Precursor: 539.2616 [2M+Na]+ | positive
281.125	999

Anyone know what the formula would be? C15H18N2O2. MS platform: Bruker timsTOF Pro 2. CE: 20/40/60 eV combined. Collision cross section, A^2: 242.9.
